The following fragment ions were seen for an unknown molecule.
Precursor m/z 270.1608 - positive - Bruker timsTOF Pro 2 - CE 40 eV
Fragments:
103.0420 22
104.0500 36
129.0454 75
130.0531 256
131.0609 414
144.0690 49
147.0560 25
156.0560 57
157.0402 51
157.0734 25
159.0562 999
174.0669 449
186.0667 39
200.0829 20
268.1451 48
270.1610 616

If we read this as [M+H]+, the neutral should be 270.1608 - 1.0073 = 269.1535 Da.
The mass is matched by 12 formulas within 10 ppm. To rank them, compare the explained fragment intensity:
C16H19N3O +2.6 ppm, 99%
C8H21ClFN7 +1.6 ppm, 64%
C9H16FN9 +8.4 ppm, 32%
The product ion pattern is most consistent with C16H19N3O (mass error +2.6 ppm, RDBE 9).
Subformula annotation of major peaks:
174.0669 C9H8N3O+, loss of C7H12
159.0562 C9H7N2O+, loss of C7H13N
131.0609 C8H7N2+, loss of C8H13NO
130.0531 C8H6N2+, loss of C8H14NO
129.0454 C8H5N2+, loss of C8H15NO
Answer: C16H19N3O, O=C(NCCC1CCCC1)c1ccnc2ccncc12
